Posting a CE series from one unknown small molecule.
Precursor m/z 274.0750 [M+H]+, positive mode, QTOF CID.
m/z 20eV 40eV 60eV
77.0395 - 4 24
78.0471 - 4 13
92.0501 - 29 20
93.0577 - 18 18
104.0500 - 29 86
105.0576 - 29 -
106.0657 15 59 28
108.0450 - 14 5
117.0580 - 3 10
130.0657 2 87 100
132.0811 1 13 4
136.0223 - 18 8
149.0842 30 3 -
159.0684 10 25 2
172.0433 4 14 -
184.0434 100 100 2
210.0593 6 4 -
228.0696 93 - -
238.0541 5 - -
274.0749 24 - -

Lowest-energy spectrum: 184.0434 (C8H10NO2S+) on top. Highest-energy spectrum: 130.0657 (C9H8N+) on top.
Fragments	228.0696 C10H14NO3S+, 184.0434 C8H10NO2S+, 172.0433 C7H10NO2S+, 159.0684 C10H9NO+, 149.0842 C9H11NO+, 136.0223 C7H6NS+, 132.0811 C9H10N+, 130.0657 C9H8N+
Formula	C11H15NO5S
Smiles	CC(O)(CNc1ccccc1S(C)(=O)=O)C(=O)O
Name	2-hydroxy-3-[(2-methanesulfonylphenyl)amino]-2-methylpropanoic acid
